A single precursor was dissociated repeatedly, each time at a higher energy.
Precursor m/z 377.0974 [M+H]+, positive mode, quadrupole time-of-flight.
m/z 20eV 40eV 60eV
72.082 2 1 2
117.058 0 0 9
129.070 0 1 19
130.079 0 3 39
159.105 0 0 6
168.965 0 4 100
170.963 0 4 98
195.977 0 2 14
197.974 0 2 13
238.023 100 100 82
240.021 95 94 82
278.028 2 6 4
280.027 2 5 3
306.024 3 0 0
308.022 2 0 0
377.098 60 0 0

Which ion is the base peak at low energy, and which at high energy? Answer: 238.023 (C11H13BrN+) and 168.965 (C7H6Br+), respectively.
FORMULA: C17H21BrN4O
SMILES: Cc1cc(NC(=O)C(c2cccc(Br)c2)N2CCCC2)n(C)n1
